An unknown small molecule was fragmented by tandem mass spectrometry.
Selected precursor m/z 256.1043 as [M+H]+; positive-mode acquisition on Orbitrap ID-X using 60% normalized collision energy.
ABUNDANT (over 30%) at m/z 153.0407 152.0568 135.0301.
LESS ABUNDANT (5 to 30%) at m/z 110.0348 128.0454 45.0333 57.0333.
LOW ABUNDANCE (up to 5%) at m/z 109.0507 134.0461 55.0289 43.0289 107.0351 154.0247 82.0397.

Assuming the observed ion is [M+H]+, M is 256.1043 - 1.0073 = 255.0970 Da.
Got 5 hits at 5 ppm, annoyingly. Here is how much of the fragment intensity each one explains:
C9H13N5O4 +1.1 ppm, 100%
C7H15F2N5OS +1.9 ppm, 9%
C9H21NO3S2 +2.9 ppm, 74%
Peak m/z 109.0507 is consistent with C4H5N4+, a subformula of C9H13N5O4 but not of C9H21NO3S2.
Formula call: C9H13N5O4 | +1.1 ppm | RDBE 6
Main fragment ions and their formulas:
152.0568 C5H6N5O+, loss of C4H8O3; protonated guanine
135.0301 C5H3N4O+, loss of C4H11NO3
134.0461 C5H4N5+, loss of C4H10O4
109.0507 C4H5N4+, loss of C5H9NO4
57.0333 C3H5O+, loss of C6H9N5O3
45.0333 C2H5O+, loss of C7H9N5O3
Structural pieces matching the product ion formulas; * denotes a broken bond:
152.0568 *n1cnc2c(=O)nc(N)[nH]c21
135.0301 *c1nc(=O)c2ncn(*)c2[nH]1
Detected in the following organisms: Homo sapiens, Acremonium persicinum
Conclusion: Ganciclovir, C9H13N5O4, Nc1nc(=O)c2ncn(COC(CO)CO)c2[nH]1.
